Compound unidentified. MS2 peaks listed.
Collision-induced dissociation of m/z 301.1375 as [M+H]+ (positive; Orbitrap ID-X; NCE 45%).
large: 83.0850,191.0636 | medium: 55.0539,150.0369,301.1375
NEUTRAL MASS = 300.1296
PRECURSOR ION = C17H21N2OS+
FRAGMENTS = 191.0636 C10H11N2S+, 83.0850 C6H11+, 55.0539 C4H7+
FORMULA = C17H20N2OS
RDBE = 9
GROUPS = amide; benzene ring; thiazole
SMILES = Cc1nc(-c2cccc(NC(=O)C3CCCCC3)c2)cs1
